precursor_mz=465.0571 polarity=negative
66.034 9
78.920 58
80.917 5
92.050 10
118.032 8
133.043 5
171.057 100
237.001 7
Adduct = [M-H]-
Neutral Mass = 466.0641
Formula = C22H19BrN4O3
Fragments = 171.057 C10H7N2O-, 92.050 C6H6N-, 78.920 Br-
Smiles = c1cc(C(=O)NC2CCCN(c3ccc(Br)cc3)C2=O)nn(-c2ccccc2)c1=O
Instrument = Bruker timsTOF Pro 2
Collision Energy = 60 eV
Ccs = 211.2
